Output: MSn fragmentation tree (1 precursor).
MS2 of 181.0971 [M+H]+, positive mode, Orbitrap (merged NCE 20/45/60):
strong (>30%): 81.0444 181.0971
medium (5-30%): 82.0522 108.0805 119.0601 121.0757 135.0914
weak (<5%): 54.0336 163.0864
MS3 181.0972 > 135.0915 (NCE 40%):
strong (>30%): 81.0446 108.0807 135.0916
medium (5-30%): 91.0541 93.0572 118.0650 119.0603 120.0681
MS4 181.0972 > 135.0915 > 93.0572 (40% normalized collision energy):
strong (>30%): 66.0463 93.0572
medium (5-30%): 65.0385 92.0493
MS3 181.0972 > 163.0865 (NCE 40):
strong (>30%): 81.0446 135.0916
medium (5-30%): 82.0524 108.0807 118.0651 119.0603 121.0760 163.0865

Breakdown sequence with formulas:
C9H13N2O2+ -(CH2O2)-> C8H11N2+ -(C2H4N)-> C6H7N+
C9H13N2O2+ -(H2O)-> C9H11N2O+
FORMULA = C9H12N2O2
SMILES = O=C(O)CC1CCn2cncc2C1
